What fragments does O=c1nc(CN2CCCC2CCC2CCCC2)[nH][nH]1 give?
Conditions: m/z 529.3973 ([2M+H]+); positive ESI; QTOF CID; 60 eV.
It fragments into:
84.081=3 = C5H10N+
115.062=2 = C3H7N4O+
127.062=8 = C4H7N4O+
180.175=14 = C12H22N+
265.203=100 = C14H25N4O+
